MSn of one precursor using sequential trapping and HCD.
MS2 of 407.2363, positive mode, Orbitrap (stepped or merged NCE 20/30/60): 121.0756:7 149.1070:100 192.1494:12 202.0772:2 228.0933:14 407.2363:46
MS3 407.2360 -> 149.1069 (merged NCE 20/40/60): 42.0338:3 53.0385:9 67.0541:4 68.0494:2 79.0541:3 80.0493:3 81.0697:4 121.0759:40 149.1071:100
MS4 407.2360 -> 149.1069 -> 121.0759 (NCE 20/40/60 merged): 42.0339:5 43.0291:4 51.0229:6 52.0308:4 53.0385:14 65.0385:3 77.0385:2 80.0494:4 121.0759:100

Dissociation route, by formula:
C23H28FN6+ -(C14H15FN4)-> C9H13N2+ -(C2H4)-> C7H9N2+
- What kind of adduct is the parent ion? [M+H]+
- Determine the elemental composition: C23H27FN6
- SMILES: c1cc(F)ccc1-c1ccc(N2CC(N(C)Cc3c4c(nn3C)CCCC4)C2)nn1
